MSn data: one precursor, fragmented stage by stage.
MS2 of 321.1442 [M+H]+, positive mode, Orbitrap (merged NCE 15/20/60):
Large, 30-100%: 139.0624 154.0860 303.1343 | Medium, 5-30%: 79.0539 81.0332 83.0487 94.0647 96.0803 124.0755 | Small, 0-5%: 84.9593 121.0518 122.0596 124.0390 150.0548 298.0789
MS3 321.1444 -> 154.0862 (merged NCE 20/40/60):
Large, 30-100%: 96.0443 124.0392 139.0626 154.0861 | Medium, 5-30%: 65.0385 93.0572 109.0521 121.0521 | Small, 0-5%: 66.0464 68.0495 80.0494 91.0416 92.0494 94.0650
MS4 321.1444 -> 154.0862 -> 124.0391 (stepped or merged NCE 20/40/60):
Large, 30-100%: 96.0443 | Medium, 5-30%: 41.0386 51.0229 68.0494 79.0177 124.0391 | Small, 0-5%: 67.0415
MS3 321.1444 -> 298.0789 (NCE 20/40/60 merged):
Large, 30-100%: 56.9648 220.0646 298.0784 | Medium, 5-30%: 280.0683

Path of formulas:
C16H21N2O5+ -(C8H9NO3)-> C8H12NO2+ -(C2H6)-> C6H6NO2+
1. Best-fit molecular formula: C16H20N2O5
2. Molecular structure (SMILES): COc1cccc(NC(=O)NCC(C)(O)c2ccco2)c1OC
